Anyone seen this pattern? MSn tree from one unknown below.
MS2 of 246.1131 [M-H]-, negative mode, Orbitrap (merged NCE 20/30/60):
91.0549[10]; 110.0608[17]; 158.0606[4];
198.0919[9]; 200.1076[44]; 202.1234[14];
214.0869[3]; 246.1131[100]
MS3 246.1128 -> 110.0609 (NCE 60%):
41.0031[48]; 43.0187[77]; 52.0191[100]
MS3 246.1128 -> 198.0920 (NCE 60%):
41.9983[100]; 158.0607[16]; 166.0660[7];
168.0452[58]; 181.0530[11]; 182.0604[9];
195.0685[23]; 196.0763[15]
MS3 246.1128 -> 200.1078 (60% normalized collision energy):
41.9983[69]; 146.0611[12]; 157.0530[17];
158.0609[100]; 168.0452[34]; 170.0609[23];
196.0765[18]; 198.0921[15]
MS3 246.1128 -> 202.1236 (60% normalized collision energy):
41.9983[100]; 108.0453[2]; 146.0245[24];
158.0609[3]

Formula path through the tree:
C14H16NO3- -(C8H8O2)-> C6H8NO-
C14H16NO3- -(CH4O2)-> C13H12NO-
C14H16NO3- -(CH2O2)-> C13H14NO-
C14H16NO3- -(CO2)-> C13H16NO-
1. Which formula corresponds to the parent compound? C14H17NO3
2. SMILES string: Cc1cccc(C(=O)N2CCCCC2C(=O)O)c1
3. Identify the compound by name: 1-(3-METHYLBENZOYL)PIPERIDINE-2-CARBOXYLIC ACID
